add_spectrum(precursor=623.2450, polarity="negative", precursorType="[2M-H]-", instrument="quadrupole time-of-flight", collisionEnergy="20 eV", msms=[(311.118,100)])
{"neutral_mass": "312.1256", "formula": "C13H20N4O3S", "fragments": "311.118 C13H19N4O3S-"}
